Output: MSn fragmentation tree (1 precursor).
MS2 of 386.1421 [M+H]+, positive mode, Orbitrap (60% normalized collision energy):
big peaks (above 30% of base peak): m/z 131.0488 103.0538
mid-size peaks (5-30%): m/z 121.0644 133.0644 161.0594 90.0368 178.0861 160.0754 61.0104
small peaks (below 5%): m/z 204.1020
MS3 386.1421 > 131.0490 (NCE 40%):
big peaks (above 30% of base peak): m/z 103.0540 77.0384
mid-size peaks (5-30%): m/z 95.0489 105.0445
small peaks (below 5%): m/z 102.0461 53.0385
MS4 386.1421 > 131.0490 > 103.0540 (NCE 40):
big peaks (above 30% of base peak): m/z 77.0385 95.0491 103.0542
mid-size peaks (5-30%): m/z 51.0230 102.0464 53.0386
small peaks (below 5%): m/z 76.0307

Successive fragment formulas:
C21H24NO4S+ -(C12H17NO3S)-> C9H7O+ -(CO)-> C8H7+
- What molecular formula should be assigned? C21H23NO4S
- Assigned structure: COc1ccccc1CC(=O)N1CCSC(c2ccc3c(c2)OCO3)CC1
